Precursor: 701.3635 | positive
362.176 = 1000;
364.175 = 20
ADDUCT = [2M+Na]+
FORMULA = C18H29NO3S
FRAGMENTS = 362.176 C18H29NNaO3S+
INSTRUMENT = Bruker timsTOF Pro 2
COLLISION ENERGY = 40 eV
CCS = 270.0
